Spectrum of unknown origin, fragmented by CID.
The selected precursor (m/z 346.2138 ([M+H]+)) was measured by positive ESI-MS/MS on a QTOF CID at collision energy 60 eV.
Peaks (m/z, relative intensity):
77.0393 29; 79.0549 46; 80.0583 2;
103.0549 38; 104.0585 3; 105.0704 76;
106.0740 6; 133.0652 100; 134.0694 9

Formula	C19H27N3O3
Groups	amide; urea; benzene ring; piperazine
Smiles	CCc1ccc(C(=O)N2CCN(C(=O)NCC3CCCO3)CC2)cc1
